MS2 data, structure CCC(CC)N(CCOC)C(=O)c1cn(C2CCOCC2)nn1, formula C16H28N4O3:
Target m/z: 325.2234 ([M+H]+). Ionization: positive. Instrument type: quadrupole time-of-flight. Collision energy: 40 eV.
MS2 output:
over 30%: 111.0558,139.0619 [C5H7N4O+],223.1198 [C10H15N4O2+]. 5 to 30%: 85.0651 [C5H9O+],123.0561 [C6H7N2O+],94.0652 [C6H8N+],212.1164,83.0493 [C5H7O+].
